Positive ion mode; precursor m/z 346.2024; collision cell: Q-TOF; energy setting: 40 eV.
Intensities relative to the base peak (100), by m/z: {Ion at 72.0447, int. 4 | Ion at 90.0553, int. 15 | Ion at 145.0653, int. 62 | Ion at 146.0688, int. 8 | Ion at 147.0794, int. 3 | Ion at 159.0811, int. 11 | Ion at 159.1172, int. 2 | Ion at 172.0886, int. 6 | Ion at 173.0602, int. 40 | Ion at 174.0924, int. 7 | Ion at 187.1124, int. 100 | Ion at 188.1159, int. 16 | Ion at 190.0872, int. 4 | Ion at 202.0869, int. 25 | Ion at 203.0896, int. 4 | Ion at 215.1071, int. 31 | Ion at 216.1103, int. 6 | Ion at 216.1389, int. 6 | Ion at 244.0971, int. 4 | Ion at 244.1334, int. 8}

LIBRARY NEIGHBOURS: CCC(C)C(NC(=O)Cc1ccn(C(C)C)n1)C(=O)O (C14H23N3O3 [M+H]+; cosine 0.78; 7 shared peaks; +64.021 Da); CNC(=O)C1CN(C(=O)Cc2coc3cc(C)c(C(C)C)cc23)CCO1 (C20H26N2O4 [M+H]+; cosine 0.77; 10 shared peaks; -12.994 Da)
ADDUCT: [M+H]+
CANDIDATE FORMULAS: C20H27NO4 (+3.2 ppm), C14H29F2NO6 (-3.4 ppm), C13H24FN7O3 (+7.7 ppm), C11H26F3N7S (+8.3 ppm), C16H29FN3O2P (-8.7 ppm); 27 CHNOPSFCl formulas within 10 ppm
FORMULA: C20H27NO4
FRAGMENTS: 215.1071 C14H15O2+, 202.0869 C12H12NO2+, 187.1124 C13H15O+, 173.0602 C11H9O2+, 145.0653 C10H9O+
SMILES: C(C)(C)c1cc2c(CC(=O)NCCC(=O)OC(C)C)coc2cc1C
